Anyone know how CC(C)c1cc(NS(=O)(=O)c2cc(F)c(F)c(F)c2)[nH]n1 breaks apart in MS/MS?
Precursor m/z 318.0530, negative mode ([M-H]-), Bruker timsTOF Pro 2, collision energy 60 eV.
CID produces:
LARGE [30-100%]:
111.0056 131.0116
MEDIUM [5-30%]:
90.9996
SMALL [0-5%]:
124.0884
Collision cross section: 163.7
